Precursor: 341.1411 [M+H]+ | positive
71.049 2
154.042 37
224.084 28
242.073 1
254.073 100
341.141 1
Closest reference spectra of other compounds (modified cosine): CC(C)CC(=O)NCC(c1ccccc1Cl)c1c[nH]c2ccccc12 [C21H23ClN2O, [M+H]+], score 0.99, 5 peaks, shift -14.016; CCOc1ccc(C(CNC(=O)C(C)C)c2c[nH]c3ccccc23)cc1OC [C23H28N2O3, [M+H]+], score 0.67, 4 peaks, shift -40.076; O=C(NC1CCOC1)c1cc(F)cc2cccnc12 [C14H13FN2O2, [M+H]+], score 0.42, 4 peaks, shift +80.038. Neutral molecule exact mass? 340.1342. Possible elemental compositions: C19H21N2O2P (-0.7 ppm), C12H22ClF5N2O (-0.8 ppm), C20H21ClN2O (-1.2 ppm); 28 CHNOPSFCl formulas within 5 ppm. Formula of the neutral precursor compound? C20H21ClN2O. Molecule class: Indoles and derivatives / Indoles. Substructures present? amide; benzene ring; indole; aryl chloride. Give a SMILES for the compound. c1(C(CNC(=O)C(C)C)c2ccccc2Cl)c[nH]c2ccccc12. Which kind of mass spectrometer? Orbitrap ID-X. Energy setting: NCE 20%.
